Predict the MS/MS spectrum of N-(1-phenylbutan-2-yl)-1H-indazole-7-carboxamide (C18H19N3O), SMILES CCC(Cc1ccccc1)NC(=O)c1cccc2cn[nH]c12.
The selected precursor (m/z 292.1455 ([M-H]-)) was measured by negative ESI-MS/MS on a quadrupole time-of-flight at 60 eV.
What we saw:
MZ, Abundance
91.054, 2
115.030, 24
117.045, 100
142.041, 22
CCS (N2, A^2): 174.0
